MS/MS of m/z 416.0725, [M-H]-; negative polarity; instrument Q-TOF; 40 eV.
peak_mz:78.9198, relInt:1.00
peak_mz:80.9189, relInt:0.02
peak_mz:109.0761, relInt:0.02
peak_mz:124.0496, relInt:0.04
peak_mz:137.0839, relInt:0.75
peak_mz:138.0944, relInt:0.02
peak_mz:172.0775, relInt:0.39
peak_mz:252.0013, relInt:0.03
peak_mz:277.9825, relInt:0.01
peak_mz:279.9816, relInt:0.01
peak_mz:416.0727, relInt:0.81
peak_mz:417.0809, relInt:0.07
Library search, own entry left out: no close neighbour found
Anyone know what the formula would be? C18H20BrN5O2
Which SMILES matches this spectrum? O=C(Nc1nnc2n1CCCC2)C1CCCN1C(=O)c1ccc(Br)cc1
Which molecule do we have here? 1-(4-bromobenzoyl)-N-{5H,6H,7H,8H-[1,2,4]triazolo[4,3-a]pyridin-3-yl}pyrrolidine-2-carboxamide
